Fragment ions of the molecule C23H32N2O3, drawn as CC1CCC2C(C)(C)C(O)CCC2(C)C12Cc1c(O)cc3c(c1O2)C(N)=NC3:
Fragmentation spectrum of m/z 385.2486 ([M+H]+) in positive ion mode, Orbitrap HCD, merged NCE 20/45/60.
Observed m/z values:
385.2489;999 (C23H33N2O3+)
177.0660;990 (C9H9N2O2+)
178.0739;94 (C9H10N2O2+)
149.0709;41 (C8H9N2O+)
132.0443;25 (C8H6NO+)
